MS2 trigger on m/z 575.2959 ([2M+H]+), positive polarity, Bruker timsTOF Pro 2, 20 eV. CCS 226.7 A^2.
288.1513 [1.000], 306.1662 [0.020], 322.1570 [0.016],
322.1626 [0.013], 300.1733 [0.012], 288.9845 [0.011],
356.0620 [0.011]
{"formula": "C16H18FN3O"}
